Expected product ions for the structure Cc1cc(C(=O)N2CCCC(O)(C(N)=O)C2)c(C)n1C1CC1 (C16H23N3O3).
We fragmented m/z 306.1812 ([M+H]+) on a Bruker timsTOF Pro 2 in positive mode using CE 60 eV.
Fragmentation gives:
77.039	41	C6H5+
91.054	38	C7H7+
93.058	35	C6H7N+
118.066	22	C8H8N+
119.073	23	C8H9N+
120.045	67	C7H6NO+
121.053	75	C7H7NO+
162.092	100	C10H12NO+
CCS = 171.3
